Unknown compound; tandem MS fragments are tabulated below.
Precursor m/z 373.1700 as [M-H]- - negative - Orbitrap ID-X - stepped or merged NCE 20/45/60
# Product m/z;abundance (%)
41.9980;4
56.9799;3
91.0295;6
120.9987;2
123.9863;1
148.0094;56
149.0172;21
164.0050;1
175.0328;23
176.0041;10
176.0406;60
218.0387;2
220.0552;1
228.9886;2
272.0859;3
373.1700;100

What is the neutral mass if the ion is [M-H]-? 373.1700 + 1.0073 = 374.1773 Da.
Q: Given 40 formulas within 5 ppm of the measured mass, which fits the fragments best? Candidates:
C19H26N4O2S -1.0 ppm, 98%
C12H23FN10OS +3.1 ppm, 96%
C16H27FN4O3S -4.0 ppm, 97%
Rather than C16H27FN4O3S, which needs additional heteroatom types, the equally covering C19H26N4O2S is selected (-1.0 ppm, RDBE 9).
Interpretation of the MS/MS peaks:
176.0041 C8H4N2OS-, loss of C11H21N2O
149.0172 C7H5N2S-, loss of C12H20N2O2
148.0094 C7H4N2S-, loss of C12H21N2O2
41.9980 CNO-, loss of C18H25N3OS; cyanate
The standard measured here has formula C19H26N4O2S and structure CC(NC(=O)c1ccc(-c2ccn[nH]2)s1)C1(N2CCOCC2)CCCC1.
Why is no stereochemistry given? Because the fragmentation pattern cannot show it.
